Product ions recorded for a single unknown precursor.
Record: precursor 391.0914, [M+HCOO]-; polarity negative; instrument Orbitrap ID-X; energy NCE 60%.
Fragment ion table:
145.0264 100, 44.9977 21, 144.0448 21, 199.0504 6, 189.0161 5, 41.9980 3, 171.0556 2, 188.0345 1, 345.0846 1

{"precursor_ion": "C19H14F3N2O4-", "fragments": "199.0504 C11H7N2O2-; 145.0264 C7H4F3-; 144.0448 C9H6NO-", "diagnostic_ions": "41.9980 = cyanate", "formula": "C18H13F3N2O2", "groups": "amide; benzene ring; pyridine; furan; trifluoromethyl", "smiles": "O=C(NCc1ccc(-c2ccco2)nc1)c1cccc(C(F)(F)F)c1"}
